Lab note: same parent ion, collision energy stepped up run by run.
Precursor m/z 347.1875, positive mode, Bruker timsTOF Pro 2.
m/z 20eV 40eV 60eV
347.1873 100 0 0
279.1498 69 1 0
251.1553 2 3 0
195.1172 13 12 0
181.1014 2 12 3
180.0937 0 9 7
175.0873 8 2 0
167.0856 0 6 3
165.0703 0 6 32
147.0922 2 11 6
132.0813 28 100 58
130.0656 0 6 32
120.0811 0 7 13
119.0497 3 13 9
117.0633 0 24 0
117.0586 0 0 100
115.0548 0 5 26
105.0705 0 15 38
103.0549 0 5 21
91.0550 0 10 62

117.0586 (C8H7N+) becomes the base peak at high energy, while 347.1873 (C21H23N4O+) holds that role at low energy.
Ionized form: [M+H]+
Neutral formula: C21H22N4O
Can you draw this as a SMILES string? NC1CN(C(=O)c2ccc(Cn3ccnc3)cc2)CC1c1ccccc1
Identify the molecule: (3S,4R)-1-{4-[(1H-imidazol-1-yl)methyl]benzoyl}-4-phenylpyrrolidin-3-amine
